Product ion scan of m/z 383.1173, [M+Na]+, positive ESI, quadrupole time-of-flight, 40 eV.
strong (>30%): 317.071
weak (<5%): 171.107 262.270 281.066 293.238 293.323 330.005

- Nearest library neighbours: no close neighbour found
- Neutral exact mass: 360.1285
- Suggest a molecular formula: C19H18F2N2O3
- Precursor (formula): C19H18F2N2NaO3+
- Assign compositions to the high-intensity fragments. 317.071 C14H12F2N2NaO3+
- m/z 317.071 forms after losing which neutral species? C5H6
- What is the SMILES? O=C(CN1C(=O)C2C3C=CC(C3)C2C1=O)NCCc1c(F)cccc1F
